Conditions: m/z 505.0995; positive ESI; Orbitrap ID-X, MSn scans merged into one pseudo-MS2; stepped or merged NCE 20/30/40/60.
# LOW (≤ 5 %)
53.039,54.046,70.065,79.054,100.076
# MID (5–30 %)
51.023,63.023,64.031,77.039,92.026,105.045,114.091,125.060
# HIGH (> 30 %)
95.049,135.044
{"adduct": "[M+H]+", "neutral_mass": "504.0910", "precursor_ion": "C23H26IN2O3+", "fragments": "135.044 C8H7O2+, 95.049 C6H7O+, 92.026 C6H4O+, 77.039 C6H5+, 63.023 C5H3+", "formula": "C23H25IN2O3", "smiles": "c1cc(OC)ccc1C(=O)c1c(C)n(CCN2CCOCC2)c2cc(I)ccc12"}
